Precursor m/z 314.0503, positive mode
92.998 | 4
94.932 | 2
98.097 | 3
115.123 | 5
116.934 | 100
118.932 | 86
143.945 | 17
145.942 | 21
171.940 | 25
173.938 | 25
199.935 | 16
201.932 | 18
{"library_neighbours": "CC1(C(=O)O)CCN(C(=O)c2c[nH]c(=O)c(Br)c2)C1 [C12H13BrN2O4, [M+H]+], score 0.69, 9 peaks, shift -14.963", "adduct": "[M+H]+", "formula": "C12H16BrN3O2", "precursor_ion": "C12H17BrN3O2+", "groups": "amide; secondary amine; pyridine; piperazine; aryl bromide", "smiles": "CC1CN(C(=O)c2c[nH]c(=O)c(Br)c2)CC(C)N1", "instrument": "Bruker timsTOF Pro 2", "collision_energy": "60 eV", "ccs": "170.5"}
